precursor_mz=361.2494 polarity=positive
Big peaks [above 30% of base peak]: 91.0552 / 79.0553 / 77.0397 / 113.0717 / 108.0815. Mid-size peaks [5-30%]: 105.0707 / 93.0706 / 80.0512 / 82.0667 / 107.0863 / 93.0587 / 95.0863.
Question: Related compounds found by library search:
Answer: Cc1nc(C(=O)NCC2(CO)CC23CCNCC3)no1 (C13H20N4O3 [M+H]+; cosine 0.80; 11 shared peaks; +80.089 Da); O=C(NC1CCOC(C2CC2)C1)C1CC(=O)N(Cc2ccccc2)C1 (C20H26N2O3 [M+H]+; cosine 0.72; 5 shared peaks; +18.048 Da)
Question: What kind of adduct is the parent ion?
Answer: [M+H]+
Question: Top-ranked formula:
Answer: C21H32N2O3
Question: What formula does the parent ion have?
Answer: C21H33N2O3+
Question: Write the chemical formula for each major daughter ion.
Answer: 91.0552 C7H7+, 79.0553 C6H7+, 77.0397 C6H5+
Question: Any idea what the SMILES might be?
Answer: CC(CNC(=O)N1CCC(O)(C2CC2)CC1)Oc1ccc(C(C)C)cc1
Question: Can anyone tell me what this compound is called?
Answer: 4-cyclopropyl-4-hydroxy-N-{2-[4-(propan-2-yl)phenoxy]propyl}piperidine-1-carboxamide
Question: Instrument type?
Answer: Bruker timsTOF Pro 2
Question: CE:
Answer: 60 eV
Question: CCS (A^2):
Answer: 200.1
